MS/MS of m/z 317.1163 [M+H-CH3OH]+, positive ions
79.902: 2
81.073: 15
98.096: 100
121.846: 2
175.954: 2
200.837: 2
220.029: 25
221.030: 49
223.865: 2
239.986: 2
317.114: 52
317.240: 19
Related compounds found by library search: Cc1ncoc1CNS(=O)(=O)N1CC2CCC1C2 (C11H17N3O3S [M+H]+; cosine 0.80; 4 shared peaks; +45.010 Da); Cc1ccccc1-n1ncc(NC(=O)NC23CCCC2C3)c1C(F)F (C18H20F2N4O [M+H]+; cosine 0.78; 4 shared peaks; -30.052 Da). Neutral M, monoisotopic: 348.1353. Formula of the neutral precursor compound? C17H21ClN4O2. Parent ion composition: C16H18ClN4O+. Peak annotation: 220.029 C10H7ClN3O+, 98.096 C6H12N+. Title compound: 1-[1-(4-chlorophenyl)-1H-pyrazol-3-yl]-3-(2-cyclopropyl-2-methoxypropyl)urea. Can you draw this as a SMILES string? c1cc(Cl)ccc1-n1ccc(NC(=O)NCC(C)(OC)C2CC2)n1. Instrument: Bruker timsTOF Pro 2. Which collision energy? 20 eV. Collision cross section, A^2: 186.5.
